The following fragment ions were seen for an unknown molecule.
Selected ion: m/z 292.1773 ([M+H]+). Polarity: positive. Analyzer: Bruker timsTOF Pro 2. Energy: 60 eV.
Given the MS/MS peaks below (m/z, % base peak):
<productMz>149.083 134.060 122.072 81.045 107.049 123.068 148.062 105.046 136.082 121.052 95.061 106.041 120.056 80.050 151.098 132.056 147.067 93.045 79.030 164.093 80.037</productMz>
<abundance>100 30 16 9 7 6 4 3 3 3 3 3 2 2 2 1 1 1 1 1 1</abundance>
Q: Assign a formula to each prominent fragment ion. 149.083 C7H9N4+; 148.062 C6H6N5+; 123.068 C5H7N4+; 107.049 C7H7O+
Give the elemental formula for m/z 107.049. C7H7O+
From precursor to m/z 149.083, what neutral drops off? C7H13NO2
Provide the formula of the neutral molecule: C14H21N5O2
Functional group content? amide; pyrazole
SMILES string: CC1OCCCC1C(=O)Nc1n[nH]c2c1c(CC)nn2C
